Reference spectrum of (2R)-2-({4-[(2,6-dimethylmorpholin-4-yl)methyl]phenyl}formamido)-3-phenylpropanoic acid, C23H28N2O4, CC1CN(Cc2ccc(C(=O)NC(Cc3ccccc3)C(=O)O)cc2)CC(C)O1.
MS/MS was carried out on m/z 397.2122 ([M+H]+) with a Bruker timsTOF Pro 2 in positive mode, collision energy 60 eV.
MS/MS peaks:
# m/z|int
166.078|0.028
165.071|0.024
147.068|0.028
134.060|0.101
118.042|0.124
107.050|0.028
106.066|1.000
91.055|0.093
90.047|0.102
89.039|0.027
79.055|0.037
77.039|0.052
CCS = 209.3
